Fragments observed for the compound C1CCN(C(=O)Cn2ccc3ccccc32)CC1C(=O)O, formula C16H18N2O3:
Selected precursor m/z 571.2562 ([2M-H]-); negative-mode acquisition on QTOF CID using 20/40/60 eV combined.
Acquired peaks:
Large [above 30% of base peak] | 128.0714 [C6H10NO2-] 285.1254 [C16H17N2O3-]
Medium [5-30%] | 241.1350 [C15H17N2O-]
